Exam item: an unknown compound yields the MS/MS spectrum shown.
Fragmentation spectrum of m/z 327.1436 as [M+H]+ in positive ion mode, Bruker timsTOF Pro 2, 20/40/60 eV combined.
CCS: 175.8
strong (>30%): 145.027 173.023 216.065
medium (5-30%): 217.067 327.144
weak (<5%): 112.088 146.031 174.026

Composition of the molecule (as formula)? C15H17F3N4O. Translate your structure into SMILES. CC(C)c1nncn1CCNC(=O)c1ccc(C(F)(F)F)cc1.
